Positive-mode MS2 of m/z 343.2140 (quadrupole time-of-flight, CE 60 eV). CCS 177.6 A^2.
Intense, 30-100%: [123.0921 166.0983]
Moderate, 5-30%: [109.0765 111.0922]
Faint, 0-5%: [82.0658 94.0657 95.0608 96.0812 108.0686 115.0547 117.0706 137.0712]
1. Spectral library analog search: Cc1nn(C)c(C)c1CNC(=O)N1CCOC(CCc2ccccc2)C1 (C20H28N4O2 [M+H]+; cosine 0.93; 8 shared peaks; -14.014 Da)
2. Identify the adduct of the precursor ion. [M+H]+
3. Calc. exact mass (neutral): 342.2056
4. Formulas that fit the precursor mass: C16H27FN4O3 (0.0 ppm), C13H32Cl2N6 (+0.5 ppm), C19H26N4O2 (+3.4 ppm), C14H27ClN8 (+5.9 ppm), C24H26N2 (-8.4 ppm); 32 CHNOPSFCl formulas within 10 ppm
5. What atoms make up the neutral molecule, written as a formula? C19H26N4O2
6. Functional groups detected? urea; benzene ring; morpholine; pyrazole
7. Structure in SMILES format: c1(C)c(CNC(=O)N2CCOC(C)(c3ccccc3)C2)c(C)nn1C
